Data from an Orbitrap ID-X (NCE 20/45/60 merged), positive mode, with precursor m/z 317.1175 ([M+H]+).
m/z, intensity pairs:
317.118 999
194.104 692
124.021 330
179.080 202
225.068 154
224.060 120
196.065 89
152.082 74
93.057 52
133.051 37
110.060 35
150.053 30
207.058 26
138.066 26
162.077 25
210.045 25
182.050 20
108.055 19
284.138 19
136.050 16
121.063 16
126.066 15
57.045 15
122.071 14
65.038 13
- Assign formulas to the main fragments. 194.104 C8H12N5O+; 179.080 C7H9N5O+; 124.021 C6H6NS+
- Empirical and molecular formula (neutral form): C14H16N6OS
- Which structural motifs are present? methoxy; thioether; pyridine; pyrazole
- Structure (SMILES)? Cn1c(SCc2ccccn2)nnc1-c1cn(C)nc1OC
